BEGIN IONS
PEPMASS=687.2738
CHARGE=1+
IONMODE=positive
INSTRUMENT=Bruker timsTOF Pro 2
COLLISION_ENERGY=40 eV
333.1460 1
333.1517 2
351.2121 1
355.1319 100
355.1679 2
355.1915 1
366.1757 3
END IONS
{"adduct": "[2M+Na]+", "neutral_mass": "332.1419", "formula": "C15H20N6OS", "fragments": "355.1319 C15H20N6NaOS+"}
